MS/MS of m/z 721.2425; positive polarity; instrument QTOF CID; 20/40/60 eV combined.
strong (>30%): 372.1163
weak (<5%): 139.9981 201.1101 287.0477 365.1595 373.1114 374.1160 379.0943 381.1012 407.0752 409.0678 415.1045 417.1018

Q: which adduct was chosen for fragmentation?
[2M+Na]+
Neutral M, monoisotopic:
349.1260
Elemental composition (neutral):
C17H20FN3O2S
